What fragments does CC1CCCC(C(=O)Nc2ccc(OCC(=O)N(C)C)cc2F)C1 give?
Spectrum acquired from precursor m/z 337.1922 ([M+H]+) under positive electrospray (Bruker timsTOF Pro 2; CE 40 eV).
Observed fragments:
87.068[25%]  97.101[59%]  112.056[7%]  126.036[4%]  127.043[100%]  140.051[18%]  244.133[5%]  264.139[9%]
Collision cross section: 192.5
